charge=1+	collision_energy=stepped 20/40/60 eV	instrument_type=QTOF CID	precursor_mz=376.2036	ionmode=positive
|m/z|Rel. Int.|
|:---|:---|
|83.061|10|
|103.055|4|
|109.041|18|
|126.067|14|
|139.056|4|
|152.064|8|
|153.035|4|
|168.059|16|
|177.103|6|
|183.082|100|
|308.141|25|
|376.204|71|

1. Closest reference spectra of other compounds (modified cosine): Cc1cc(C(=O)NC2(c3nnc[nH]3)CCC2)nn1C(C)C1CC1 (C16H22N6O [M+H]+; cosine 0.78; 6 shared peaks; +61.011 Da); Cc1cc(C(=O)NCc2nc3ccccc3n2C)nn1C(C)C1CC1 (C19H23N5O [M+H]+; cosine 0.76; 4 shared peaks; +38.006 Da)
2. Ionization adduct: [M+H]+
3. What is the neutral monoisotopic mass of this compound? 375.1958
4. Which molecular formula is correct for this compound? C20H26FN3O3
5. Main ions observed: 308.141 C15H19FN3O3+; 183.082 C10H12FO2+; 153.035 C8H6FO2+; 139.056 C8H8FO+; 83.061 C4H7N2+
6. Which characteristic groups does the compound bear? amide; methoxy; benzene ring; pyrazole; aryl fluoride
7. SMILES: COc1cc(F)c(C(C)NC(=O)c2cnn(C3CCCC3)c2C)cc1OC
